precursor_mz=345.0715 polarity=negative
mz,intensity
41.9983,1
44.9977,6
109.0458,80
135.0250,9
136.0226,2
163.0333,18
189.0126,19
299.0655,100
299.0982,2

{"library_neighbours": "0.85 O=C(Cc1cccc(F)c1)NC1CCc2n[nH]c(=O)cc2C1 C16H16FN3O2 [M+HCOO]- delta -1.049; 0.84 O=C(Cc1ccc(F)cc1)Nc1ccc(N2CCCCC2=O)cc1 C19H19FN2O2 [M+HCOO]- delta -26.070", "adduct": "[M+HCOO]-", "candidate_formulas": "C16H13FN2OS (+0.1 ppm), C8H15ClF2N6S (-0.8 ppm), C10H13ClN6O3 (-1.6 ppm), C11H16F3O4P (-1.8 ppm), C11H8F4N6 (-4.5 ppm); 24 CHNOPSFCl formulas within 5 ppm", "formula": "C16H13FN2OS", "precursor_ion": "C17H14FN2O3S-", "smiles": "Cc1nc2ccc(NC(=O)Cc3ccc(F)cc3)cc2s1", "instrument": "Orbitrap ID-X, MSn scans merged into one pseudo-MS2", "collision_energy": "merged NCE 15/20/40/60"}
